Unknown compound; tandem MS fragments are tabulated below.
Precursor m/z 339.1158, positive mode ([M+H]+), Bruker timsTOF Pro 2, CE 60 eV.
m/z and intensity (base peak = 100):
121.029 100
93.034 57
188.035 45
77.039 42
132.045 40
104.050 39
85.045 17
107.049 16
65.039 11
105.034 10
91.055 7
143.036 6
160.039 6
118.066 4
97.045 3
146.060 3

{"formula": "C16H16F2N2O4", "smiles": "O=C(c1cc(-c2cccc(O)c2)on1)N1CCC(F)(F)C(CO)C1", "name": "3-{3-[4,4-difluoro-3-(hydroxymethyl)piperidine-1-carbonyl]-1,2-oxazol-5-yl}phenol"}
